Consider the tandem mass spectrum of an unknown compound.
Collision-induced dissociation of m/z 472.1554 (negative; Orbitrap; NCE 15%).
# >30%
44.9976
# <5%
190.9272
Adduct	[M+HCOO]-
Formula	C22H25N3O4S
Smiles	N1(c2cccc(C(=O)N3CCN(c4ccc(C(C)=O)cc4)CC3)c2)CCCS1(=O)=O
